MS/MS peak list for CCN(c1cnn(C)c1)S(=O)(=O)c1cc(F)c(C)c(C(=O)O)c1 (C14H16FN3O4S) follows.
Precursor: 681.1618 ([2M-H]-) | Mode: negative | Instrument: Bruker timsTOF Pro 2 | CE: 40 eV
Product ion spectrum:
340.078 ... 999 = C14H15FN3O4S-, 296.088 ... 741 = C13H15FN3O2S-,
173.008 ... 642 = C7H6FO2S-, 188.050 ... 299 = C6H10N3O2S-
CCS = 236.1
